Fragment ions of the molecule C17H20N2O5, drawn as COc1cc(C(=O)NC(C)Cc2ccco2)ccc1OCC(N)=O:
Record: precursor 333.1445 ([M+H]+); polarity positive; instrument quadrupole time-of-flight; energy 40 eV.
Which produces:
INTENSE | 81.070 [C6H9+]	109.065 [C7H9O+]	151.040 [C8H7O3+]
MODERATE | 79.054 [C6H7+]	81.033 [C5H5O+]	122.036 [C7H6O2+]	123.044 [C7H7O2+]	137.060 [C8H9O2+]	150.056 [C8H8NO2+]	208.061 [C10H10NO4+]
FAINT | 120.045 [C7H6NO+]	148.040 [C8H6NO2+]	180.065 [C9H10NO3+]
CCS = 181.6
